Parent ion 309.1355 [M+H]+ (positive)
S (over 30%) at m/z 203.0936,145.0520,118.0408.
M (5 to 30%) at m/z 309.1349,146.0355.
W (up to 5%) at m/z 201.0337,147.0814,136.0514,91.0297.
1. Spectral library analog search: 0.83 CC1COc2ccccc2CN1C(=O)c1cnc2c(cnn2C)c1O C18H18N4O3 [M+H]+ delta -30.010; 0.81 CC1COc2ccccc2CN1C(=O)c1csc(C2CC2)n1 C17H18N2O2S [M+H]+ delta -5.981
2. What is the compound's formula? C17H16N4O2
3. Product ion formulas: 203.0936 C10H11N4O+, 145.0520 C7H5N4+, 118.0408 C6H4N3+
4. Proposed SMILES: CC1COc2ccccc2CN1C(=O)c1ccc2nc[nH]c2n1
5. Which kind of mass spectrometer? Bruker timsTOF Pro 2
6. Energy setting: 20/40/60 eV combined
7. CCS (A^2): 171.9
